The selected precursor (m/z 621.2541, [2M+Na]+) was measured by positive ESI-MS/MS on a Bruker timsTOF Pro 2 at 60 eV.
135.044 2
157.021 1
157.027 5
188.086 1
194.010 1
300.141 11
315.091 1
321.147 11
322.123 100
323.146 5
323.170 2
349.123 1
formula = C18H18FNO2
precursor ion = C36H36F2N2NaO4+
groups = amide, phenol, benzene ring, pyrrolidine, aryl fluoride
smiles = O=C(Cc1ccccc1O)N1CCC(c2cccc(F)c2)C1
